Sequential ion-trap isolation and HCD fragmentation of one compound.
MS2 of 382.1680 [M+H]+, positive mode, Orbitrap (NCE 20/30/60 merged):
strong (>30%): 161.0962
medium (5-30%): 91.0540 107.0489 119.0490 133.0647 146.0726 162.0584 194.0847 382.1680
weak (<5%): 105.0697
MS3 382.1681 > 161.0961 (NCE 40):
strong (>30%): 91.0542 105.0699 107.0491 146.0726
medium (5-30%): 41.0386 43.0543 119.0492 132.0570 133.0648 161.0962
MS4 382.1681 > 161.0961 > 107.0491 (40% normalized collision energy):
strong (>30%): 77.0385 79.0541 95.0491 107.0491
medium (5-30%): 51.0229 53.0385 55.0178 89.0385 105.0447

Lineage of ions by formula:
C19H28NO5S+ -(C8H15NO4S)-> C11H13O+ -(C4H6)-> C7H7O+
Formula	C19H27NO5S
Smiles	COCCN(C(=O)C1CC(C)(C)Oc2ccccc21)C1CCS(=O)(=O)C1
Name	N-(1,1-dioxo-1lambda6-thiolan-3-yl)-N-(2-methoxyethyl)-2,2-dimethyl-3,4-dihydro-2H-1-benzopyran-4-carboxamide
